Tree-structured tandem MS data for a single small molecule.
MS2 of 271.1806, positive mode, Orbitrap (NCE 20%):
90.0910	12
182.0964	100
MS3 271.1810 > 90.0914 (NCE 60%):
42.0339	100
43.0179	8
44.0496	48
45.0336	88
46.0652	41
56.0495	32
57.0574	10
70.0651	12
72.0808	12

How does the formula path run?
C17H23N2O+ -(C13H11N)-> C4H12NO+
1. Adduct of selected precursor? [M+H]+
2. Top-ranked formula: C17H22N2O
3. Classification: Benzenoids > Benzene and substituted derivatives > Benzylethers
4. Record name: UNII-WC177DTO9Q
5. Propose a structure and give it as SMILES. CN(C)CCOC(C)(c1ccccc1)c1ccccn1
